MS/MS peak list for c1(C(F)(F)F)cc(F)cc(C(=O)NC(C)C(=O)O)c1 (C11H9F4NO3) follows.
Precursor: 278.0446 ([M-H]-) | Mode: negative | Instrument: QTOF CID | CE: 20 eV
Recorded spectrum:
strong (>30%): 163.0173 234.0546
medium (5-30%): 278.0440 214.0481
weak (<5%): 194.0422
CCS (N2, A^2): 169.3
